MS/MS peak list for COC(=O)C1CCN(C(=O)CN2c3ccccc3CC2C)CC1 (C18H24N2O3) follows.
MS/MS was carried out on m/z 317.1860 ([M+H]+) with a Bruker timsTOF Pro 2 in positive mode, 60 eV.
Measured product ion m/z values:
91.0551 155 C7H7+
106.0661 116 C7H8N+
117.0579 695 C8H7N+
118.0658 658 C8H8N+
130.0659 999 C9H8N+
131.0733 939 C9H9N+
144.0813 110 C10H10N+
146.0972 918 C10H12N+
